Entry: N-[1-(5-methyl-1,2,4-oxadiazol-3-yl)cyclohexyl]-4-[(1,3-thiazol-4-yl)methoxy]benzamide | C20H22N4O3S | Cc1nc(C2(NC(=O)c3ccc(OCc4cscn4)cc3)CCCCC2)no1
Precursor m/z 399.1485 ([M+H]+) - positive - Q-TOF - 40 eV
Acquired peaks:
s (>30%): 98.0059 / 218.0275
m (5-30%): 121.0288
w (<5%): 100.0019 / 70.9951 / 133.0286 / 220.0246 / 123.0922 / 190.0324
